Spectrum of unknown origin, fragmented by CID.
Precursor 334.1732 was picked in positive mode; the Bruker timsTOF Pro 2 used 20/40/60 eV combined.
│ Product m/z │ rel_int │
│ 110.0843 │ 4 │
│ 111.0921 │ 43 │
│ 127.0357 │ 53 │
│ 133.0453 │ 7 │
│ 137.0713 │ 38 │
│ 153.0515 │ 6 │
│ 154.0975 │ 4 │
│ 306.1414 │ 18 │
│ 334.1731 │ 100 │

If [M+H]+ is correct, the neutral compound is 334.1732 - 1.0073 = 333.1659 Da.
The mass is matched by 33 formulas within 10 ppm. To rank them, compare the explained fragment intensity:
C18H21F2N3O +2.0 ppm, 100%
C13H27N5OS2 +0.7 ppm, 96%
C13H19N9O2 -0.7 ppm, 96%
C15H22F3N3O2 -1.5 ppm, 96%
C12H23N5O6 +3.3 ppm, 96%
C18H21F2N3O (+2.0 ppm, RDBE 9) gives the best fit to the product ions.
Peak-by-peak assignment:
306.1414 C16H18F2N3O+, loss of ethylene (C2H4)
154.0975 C7H12N3O+, loss of C11H10F2
153.0515 C9H7F2+, loss of C9H15N3O
137.0713 C7H9N2O+, loss of C11H13F2N
133.0453 C9H6F+, loss of C9H16FN3O
127.0357 C7H5F2+, loss of C11H17N3O
111.0921 C6H11N2+, loss of C12H11F2NO
Bond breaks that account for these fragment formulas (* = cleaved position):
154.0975 *NC(=O)c1c(C)nn(C)c1C
137.0713 *C(=O)c1c(C)nn(C)c1C
111.0921 *c1c(C)nn(C)c1C
Pretty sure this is N-{[1-(2,6-difluorophenyl)cyclobutyl]methyl}-1,3,5-trimethyl-1H-pyrazole-4-carboxamide, C18H21F2N3O, SMILES Cc1nn(C)c(C)c1C(=O)NCC1(c2c(F)cccc2F)CCC1.
